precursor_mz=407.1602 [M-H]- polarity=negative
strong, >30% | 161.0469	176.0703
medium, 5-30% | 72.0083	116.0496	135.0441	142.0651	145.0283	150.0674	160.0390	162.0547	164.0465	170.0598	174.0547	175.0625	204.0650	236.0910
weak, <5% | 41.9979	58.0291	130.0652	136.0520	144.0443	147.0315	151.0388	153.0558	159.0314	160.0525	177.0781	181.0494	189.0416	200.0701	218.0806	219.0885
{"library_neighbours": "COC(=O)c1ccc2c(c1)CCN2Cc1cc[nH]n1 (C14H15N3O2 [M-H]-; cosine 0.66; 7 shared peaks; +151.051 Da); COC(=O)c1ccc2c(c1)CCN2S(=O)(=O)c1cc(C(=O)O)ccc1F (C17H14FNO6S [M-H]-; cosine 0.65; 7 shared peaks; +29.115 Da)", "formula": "C23H24N2O5", "fragments": "236.0910 C12H14NO4-; 176.0703 C10H10NO2-; 170.0598 C11H8NO-; 150.0674 C9H10O2-; 135.0441 C8H7O2-", "class": "Organoheterocyclic compounds > Indoles and derivatives > Tryptamines and derivatives", "smiles": "COc1cc2c(cc1OC)CN(C(=O)CCc1c[nH]c3ccccc13)C(C(=O)O)C2", "instrument": "Orbitrap ID-X", "collision_energy": "NCE 60%"}
